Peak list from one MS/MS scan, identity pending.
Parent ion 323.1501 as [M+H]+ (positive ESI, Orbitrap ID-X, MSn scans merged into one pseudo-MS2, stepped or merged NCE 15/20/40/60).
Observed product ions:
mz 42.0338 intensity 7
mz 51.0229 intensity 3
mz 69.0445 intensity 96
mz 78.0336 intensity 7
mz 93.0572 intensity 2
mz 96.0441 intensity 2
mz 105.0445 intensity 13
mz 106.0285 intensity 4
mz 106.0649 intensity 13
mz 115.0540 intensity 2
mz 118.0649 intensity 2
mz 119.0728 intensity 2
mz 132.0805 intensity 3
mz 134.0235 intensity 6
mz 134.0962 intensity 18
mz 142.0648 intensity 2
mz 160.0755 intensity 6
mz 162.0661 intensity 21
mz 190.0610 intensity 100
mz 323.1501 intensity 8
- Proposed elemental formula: C18H18N4O2
- Output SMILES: Cc1nc(Cn2cccc2C(=O)N2c3ccccc3CC2C)no1
- Exam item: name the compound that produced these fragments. 2-METHYL-1-{1-[(5-METHYL-1,2,4-OXADIAZOL-3-YL)METHYL]-1H-PYRROLE-2-CARBONYL}-2,3-DIHYDRO-1H-INDOLE
